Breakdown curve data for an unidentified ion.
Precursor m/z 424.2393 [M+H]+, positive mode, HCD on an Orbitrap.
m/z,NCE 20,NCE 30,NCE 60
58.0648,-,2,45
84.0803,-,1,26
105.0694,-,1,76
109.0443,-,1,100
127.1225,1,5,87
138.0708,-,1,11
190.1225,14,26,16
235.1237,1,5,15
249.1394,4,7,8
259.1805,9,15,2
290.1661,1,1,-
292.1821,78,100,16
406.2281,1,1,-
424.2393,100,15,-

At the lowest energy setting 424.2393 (C25H31FN3O2+) is the base peak; at the highest, 109.0443 (C7H6F+) is.
FORMULA	C25H30FN3O2
NAME	1-[(4-FLUOROPHENYL)METHYL]-3-{4-[2-(3-METHYLPHENYL)ACETYL]-1,4-DIAZEPAN-1-YL}PYRROLIDIN-2-ONE
SMILES	Cc1cccc(CC(=O)N2CCCN(C3CCN(Cc4ccc(F)cc4)C3=O)CC2)c1
